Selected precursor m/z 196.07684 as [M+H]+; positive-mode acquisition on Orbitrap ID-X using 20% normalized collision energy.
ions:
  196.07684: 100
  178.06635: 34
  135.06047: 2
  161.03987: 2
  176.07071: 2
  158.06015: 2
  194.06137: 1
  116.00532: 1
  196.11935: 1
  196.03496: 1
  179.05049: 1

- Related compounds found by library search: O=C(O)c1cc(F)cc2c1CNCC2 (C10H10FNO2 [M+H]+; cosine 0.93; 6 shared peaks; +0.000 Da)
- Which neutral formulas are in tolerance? C10H10FNO2 (0.0 ppm), C5H11ClFN5 (+4.4 ppm)
- Which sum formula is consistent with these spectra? C10H10FNO2
- Give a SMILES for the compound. O=C(O)c1ccc(F)c2c1CNCC2
